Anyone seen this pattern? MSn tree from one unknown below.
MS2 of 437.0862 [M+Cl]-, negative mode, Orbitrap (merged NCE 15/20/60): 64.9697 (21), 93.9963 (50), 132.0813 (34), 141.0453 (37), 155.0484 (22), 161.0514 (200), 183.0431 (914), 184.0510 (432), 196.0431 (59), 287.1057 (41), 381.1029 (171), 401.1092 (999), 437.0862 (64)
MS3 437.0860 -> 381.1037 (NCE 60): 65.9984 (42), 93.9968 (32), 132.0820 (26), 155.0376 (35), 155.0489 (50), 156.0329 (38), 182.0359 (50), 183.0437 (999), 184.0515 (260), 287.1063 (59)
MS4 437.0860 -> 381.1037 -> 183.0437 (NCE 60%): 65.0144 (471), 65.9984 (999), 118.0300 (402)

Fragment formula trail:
C19H19ClFN4O3S- -(ClFH2)-> C19H17N4O3S- -(C9H12NO2S)-> C10H5N3O-
So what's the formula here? C19H19FN4O3S. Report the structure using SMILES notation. CNS(=O)(=O)c1cccc(C(C)NC(=O)c2cn[nH]c2-c2ccccc2F)c1.
